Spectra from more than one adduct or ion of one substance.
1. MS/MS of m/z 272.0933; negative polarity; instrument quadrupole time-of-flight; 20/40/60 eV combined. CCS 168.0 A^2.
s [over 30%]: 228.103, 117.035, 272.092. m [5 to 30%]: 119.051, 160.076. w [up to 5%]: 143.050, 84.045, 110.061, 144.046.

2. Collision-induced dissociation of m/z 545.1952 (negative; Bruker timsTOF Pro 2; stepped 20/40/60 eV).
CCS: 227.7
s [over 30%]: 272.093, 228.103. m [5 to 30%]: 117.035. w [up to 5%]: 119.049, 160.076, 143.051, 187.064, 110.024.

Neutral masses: 273.1006 from 272.0933 as [M-H]-, 273.1012 from 545.1952 as [2M-H]-.
FORMULA	C15H15NO4
FRAGMENTS	from the [M-H]- precursor, 228.103 C14H14NO2-, 160.076 C10H10NO-, 143.050 C10H7O-, 119.051 C8H7O-, 117.035 C8H5O-
SMILES	CC(NC(=O)C1CC1C(=O)O)c1cc2ccccc2o1
